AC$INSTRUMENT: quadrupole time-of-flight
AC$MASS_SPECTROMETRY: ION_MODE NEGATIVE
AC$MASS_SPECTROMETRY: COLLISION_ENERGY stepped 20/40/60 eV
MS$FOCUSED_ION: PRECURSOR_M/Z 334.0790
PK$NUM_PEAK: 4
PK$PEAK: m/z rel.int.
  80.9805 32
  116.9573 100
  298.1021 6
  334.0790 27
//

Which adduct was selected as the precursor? [M-H]-. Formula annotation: C16H18ClN3OS. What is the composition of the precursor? C16H17ClN3OS-. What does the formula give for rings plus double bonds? 9. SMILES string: O=C(NCC1CCN(c2ccncc2)CC1)c1ccc(Cl)s1.
